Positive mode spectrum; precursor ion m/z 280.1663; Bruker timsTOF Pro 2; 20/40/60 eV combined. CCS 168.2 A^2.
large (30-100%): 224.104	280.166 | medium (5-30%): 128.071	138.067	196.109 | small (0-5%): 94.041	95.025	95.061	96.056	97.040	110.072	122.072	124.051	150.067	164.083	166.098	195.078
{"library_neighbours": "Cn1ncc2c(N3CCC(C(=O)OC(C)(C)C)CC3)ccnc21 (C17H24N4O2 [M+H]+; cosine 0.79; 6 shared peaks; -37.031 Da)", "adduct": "[M+H]+", "formula": "C14H21N3O3", "neutral_losses": "C4H8 (butene) to 224.104", "smiles": "CC(C)COc1cncc(N2CC3COCC(C2)O3)n1"}
